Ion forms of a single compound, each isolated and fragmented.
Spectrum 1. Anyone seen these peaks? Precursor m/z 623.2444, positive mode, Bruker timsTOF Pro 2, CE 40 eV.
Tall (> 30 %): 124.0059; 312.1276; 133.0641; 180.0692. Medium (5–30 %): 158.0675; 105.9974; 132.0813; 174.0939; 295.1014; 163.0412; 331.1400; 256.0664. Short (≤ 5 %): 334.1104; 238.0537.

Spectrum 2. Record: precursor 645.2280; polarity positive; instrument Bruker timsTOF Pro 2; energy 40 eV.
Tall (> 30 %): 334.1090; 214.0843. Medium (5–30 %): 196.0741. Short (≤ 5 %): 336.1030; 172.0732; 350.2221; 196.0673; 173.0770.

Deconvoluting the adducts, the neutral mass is 311.1186 from 623.2444 as [2M+H]+; 311.1194 from 645.2280 as [2M+Na]+.
1. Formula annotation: C15H21NO4S
2. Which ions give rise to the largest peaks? from the [2M+H]+ precursor, 312.1276 C15H22NO4S+, 180.0692 C6H14NO3S+, 133.0641 C9H9O+, 124.0059 C2H6NO3S+, 105.9974 C2H4NO2S+
3. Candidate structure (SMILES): CC(C)(C)S(=O)(=O)CC(=O)NC1c2ccccc2CC1O
